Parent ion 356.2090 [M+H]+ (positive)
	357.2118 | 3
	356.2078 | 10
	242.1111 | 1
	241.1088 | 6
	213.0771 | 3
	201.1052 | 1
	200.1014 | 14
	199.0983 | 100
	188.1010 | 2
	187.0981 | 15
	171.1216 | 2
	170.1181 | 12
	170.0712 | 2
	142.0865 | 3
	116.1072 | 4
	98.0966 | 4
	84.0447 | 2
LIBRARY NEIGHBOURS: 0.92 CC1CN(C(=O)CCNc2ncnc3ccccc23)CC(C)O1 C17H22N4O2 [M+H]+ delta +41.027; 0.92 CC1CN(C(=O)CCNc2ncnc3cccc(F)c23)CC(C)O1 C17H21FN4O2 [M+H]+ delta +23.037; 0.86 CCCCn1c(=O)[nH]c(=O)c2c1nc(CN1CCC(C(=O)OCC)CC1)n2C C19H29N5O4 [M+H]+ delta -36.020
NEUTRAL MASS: 355.2008
FORMULA: C19H25N5O2
FRAGMENTS: 241.1088 C13H13N4O+, 199.0983 C11H11N4+, 187.0981 C10H11N4+, 170.1181 C9H16NO2+, 98.0966 C6H12N+
SMILES: Cc1cc(NCCC(=O)N2CC(C)OC(C)C2)nc(-c2ccncc2)n1
INSTRUMENT: Bruker timsTOF Pro 2
COLLISION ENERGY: 40 eV
CCS: 199.8
